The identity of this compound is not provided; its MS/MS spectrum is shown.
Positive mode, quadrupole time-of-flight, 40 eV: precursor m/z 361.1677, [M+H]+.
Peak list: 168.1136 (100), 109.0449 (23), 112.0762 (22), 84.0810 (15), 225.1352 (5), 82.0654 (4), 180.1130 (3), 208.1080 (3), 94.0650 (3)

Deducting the [M+H]+ adduct from the precursor gives 361.1677 - 1.0073 = 360.1604 Da.
Mass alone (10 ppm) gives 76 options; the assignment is C18H21FN4O3, error +1.8 ppm, RDBE 10.
Top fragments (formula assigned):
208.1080 C10H14N3O2+, loss of C8H8FNO
180.1130 C9H14N3O+, loss of C9H8FNO2
168.1136 C8H14N3O+, loss of C10H8FNO2
112.0762 C6H10NO+, loss of C12H12FN3O2
109.0449 C7H6F+, loss of C11H16N4O3; fluorobenzyl
94.0650 C6H8N+, loss of C12H14FN3O3
84.0810 C5H10N+, loss of C13H12FN3O3; tetrahydropyridinium (piperidine type)
82.0654 C5H8N+, loss of C13H14FN3O3
Hence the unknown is N1(C(=O)CNC(=O)Cc2cccc(F)c2)CCC(c2nc(C)no2)CC1, corresponding to C18H21FN4O3.
